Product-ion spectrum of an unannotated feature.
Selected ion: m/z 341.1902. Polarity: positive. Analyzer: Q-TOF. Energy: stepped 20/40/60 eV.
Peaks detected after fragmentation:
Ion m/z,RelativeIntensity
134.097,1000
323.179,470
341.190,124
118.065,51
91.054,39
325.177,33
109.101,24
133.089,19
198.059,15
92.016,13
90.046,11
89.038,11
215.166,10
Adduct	[M+H]+
Fragments	323.179 C17H27N2O2S+, 134.097 C9H12N+, 91.054 C7H7+
Formula	C17H28N2O3S
Rdbe	5
Groups	alcohol, secondary amine, sulfonamide, benzene ring
Smiles	CC(NCc1ccc(S(=O)(=O)N(C)C)cc1)C1(O)CCCCC1
Name	4-({[1-(1-hydroxycyclohexyl)ethyl]amino}methyl)-N,N-dimethylbenzene-1-sulfonamide
